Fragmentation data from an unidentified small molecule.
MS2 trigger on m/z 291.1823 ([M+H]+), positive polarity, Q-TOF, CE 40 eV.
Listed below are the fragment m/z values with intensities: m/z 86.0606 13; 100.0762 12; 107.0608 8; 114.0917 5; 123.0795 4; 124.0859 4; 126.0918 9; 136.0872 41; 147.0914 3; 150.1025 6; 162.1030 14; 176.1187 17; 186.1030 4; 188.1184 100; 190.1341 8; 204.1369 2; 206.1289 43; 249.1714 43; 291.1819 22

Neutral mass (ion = [M+H]+): 291.1823 - 1.0073 = 290.1750 Da.
12 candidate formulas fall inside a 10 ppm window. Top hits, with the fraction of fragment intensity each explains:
C15H22N4O2 +2.6 ppm, 100%
C13H27N2O3P -3.1 ppm, 95%
C8H19FN10O +7.9 ppm, 100%
Result: C15H22N4O2 (+2.6 ppm, RDBE 7). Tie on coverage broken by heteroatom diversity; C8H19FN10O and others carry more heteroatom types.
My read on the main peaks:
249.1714 C13H21N4O+, loss of ketene (C2H2O)
206.1289 C11H16N3O+, loss of C4H7NO
188.1184 C11H14N3+, loss of C4H9NO2
176.1187 C10H14N3+, loss of C5H9NO2
136.0872 C7H10N3+, loss of C8H13NO2
Which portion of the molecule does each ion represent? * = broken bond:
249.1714 *N1CCOC2CCN(c3ncc(C)c(C)n3)CC21
206.1289 *OC1CCN(c2ncc(C)c(C)n2)CC1*
188.1184 *C1CCN(c2ncc(C)c(C)n2)CC1*
It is 1-[6-(4,5-dimethylpyrimidin-2-yl)-octahydro-2H-pyrido[4,3-b][1,4]oxazin-4-yl]ethan-1-one, C15H22N4O2; SMILES string CC(=O)N1CCOC2CCN(c3ncc(C)c(C)n3)CC21.
